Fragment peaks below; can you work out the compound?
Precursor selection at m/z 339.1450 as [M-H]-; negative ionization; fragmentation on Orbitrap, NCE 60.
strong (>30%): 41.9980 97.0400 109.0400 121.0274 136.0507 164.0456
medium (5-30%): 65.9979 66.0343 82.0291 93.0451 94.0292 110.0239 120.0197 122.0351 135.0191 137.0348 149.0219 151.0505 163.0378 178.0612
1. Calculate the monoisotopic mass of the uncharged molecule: 340.1535
2. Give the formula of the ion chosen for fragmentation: C18H19N4O3-
3. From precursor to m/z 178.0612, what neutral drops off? C10H11NO
4. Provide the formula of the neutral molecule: C18H20N4O3
5. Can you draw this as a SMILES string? C(=O)(Cn1c(C)nc2onc(C)c2c1=O)NCCc1ccc(C)cc1
6. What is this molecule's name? 2-{3,6-DIMETHYL-4-OXO-4H,5H-[1,2]OXAZOLO[5,4-D]PYRIMIDIN-5-YL}-N-[2-(4-METHYLPHENYL)ETHYL]ACETAMIDE
